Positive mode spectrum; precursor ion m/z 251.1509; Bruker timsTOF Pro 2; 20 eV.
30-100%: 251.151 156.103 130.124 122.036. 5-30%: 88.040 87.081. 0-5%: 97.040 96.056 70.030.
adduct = [M+H]+
formula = C12H18N4O2
smiles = CC1N(C(=O)Nc2ccnnc2)CCOC1(C)C
